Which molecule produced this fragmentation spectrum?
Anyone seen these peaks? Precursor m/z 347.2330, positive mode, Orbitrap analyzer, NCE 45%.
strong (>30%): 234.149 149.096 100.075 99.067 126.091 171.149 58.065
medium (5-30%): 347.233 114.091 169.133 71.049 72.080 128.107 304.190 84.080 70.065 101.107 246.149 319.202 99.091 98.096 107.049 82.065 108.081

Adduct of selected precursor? [M+H]+. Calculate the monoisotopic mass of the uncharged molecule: 346.2256. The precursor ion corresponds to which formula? C20H31N2O3+. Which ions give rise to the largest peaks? 234.149 C14H20NO2+, 149.096 C10H13O+, 100.075 C5H10NO+. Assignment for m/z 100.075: C5H10NO+. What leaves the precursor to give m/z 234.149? C6H11NO. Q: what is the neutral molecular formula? C20H30N2O3. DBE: 7. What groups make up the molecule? amide, tertiary amine, benzene ring. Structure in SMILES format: CC(C)c1ccc(OCC(=O)N2CCCN(C3CCOC3)CC2)cc1.
